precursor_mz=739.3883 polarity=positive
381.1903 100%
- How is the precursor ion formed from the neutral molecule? [2M+Na]+
- Predicted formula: C19H26N4O3
- Give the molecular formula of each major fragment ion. 381.1903 C19H26N4NaO3+
- Which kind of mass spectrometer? Bruker timsTOF Pro 2
- Energy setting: 20 eV
- CCS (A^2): 265.7
